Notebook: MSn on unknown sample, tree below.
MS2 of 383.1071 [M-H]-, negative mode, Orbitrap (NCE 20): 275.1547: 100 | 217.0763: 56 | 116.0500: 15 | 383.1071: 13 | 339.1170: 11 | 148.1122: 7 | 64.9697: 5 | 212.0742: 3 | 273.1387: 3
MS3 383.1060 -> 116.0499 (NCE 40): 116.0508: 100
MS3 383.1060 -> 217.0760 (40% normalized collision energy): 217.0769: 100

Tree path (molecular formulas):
C20H19N2O4S- -(C12H13NO4S)-> C8H6N-
FORMULA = C20H20N2O4S
SMILES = CCCCN(c1ccccc1C(=O)O)S(=O)(=O)c1cccc2cccnc12
